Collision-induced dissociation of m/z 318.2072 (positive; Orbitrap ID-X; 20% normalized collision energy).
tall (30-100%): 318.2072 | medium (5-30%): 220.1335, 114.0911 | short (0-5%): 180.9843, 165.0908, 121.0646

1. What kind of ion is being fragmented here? [M+H]+
2. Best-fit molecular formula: C19H27NO3
3. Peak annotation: 220.1335 C13H18NO2+, 165.0908 C10H13O2+, 114.0911 C6H12NO+
4. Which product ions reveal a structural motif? 121.0646 = methoxybenzyl
5. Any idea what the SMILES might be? CCCCC1CN2CCc3cc(OC)c(OC)cc3C2CC1=O
